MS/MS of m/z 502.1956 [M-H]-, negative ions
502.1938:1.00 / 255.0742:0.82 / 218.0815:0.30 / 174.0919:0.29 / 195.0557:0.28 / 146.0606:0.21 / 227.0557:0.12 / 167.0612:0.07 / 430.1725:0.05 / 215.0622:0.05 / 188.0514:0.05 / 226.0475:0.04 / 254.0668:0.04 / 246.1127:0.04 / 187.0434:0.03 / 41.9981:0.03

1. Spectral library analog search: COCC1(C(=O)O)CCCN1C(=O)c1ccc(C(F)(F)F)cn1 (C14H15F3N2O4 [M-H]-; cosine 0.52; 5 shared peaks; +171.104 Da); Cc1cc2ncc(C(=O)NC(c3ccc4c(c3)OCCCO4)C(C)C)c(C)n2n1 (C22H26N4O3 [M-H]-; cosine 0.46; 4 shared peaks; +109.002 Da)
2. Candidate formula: C26H28F3N3O4
3. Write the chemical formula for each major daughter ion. 218.0815 C12H12NO3-, 174.0919 C11H12NO-, 146.0606 C9H8NO-
4. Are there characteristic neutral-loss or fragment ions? 41.9981 = cyanate
5. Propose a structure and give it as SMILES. CCCC(Oc1cc(C)c(-n2cc(C(F)(F)F)cn2)c(C)c1)c1ccc(C(=O)NCCC(=O)O)cc1
6. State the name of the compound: glucagon receptor antagonists-4
7. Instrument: Orbitrap ID-X
8. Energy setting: stepped or merged NCE 20/45/60
